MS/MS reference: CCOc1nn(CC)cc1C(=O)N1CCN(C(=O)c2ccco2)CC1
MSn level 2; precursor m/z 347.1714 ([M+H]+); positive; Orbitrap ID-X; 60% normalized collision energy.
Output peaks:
95.012|4 "C5H3O2+", 111.019|47, 129.029|4, 139.050|100 "C6H7N2O2+", 139.086|4 "C7H11N2O+", 157.060|36, 167.081|25 "C8H11N2O2+"
